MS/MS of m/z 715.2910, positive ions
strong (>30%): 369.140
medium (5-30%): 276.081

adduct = [2M+Na]+
formula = C19H20F2N2O2
smiles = O=C(Cc1ccc(F)c(F)c1)N1CCC(O)(Cc2ccccn2)CC1
instrument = Bruker timsTOF Pro 2
collision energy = 40 eV
ccs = 263.9
